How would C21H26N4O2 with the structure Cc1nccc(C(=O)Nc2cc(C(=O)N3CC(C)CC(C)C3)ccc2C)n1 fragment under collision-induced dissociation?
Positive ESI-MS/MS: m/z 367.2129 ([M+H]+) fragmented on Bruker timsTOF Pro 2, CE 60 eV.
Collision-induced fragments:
strong (>30%): 93.0453 [C5H5N2+] 104.0502 [C7H6N+] 160.0408 [C9H6NO2+]
medium (5-30%): 77.0396 [C6H5+] 89.0394 [C7H5+] 130.0656 [C9H8N+] 132.0453 [C8H6NO+] 142.0619 156.0687 [C10H8N2+] 157.0765 [C10H9N2+] 185.0716 [C11H9N2O+] 186.0792 [C11H10N2O+] 198.1025 [C12H12N3+] 208.0879 [C13H10N3+] 213.0660 214.0752 [C12H10N2O2+] 226.0978 [C13H12N3O+] 254.0928 [C14H12N3O2+]
weak (<5%): 95.0611 [C5H7N2+]
Ion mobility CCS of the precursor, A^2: 194.1
